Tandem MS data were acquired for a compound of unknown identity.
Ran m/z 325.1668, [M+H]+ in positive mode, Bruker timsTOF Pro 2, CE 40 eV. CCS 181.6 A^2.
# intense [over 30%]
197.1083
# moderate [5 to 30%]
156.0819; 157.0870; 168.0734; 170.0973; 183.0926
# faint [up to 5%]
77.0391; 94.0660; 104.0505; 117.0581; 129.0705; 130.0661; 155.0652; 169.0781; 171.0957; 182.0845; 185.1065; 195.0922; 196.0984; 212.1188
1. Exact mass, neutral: 324.1586
2. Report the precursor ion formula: C18H21N4O2+
3. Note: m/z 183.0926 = C12H11N2+
4. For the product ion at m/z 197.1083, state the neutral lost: C5H8N2O2
5. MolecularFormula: C18H20N4O2
6. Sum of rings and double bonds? 11
7. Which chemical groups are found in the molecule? benzene ring; pyrazole
8. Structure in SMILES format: n1c(Cn2nc(CCC)oc2=O)c2c(n1-c1ccccc1)CCC2
